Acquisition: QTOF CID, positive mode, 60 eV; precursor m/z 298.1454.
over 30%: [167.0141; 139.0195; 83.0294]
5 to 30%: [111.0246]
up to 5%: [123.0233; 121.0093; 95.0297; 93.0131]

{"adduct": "[M+H]+", "neutral_mass": "297.1376", "formula": "C15H20FNO4", "fragments": "167.0141 C8H4FO3+, 139.0195 C7H4FO2+, 121.0093 C7H2FO+, 111.0246 C6H4FO+, 95.0297 C6H4F+", "smiles": "COC(CNC(=O)c1ccc(C(=O)O)cc1F)C(C)(C)C"}
